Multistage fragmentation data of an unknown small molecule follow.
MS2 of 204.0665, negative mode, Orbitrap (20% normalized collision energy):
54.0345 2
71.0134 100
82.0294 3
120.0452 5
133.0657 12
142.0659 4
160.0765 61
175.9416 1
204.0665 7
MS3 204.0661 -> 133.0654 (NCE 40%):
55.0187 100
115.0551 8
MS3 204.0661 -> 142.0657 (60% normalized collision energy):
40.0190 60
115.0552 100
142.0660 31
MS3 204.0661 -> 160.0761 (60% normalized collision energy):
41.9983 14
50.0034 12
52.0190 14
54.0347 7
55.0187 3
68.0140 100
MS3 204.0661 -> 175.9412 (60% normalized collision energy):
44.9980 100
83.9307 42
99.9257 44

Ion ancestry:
C11H10NO3- -(C2HNO2)-> C9H9O-
C11H10NO3- -(CH2O3)-> C10H8N-
C11H10NO3- -(CO2)-> C10H10NO-
Identify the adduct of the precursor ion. [M-H]-. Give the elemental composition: C11H11NO3. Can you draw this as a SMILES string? O=C(O)C1CCN1C(=O)c1ccccc1.
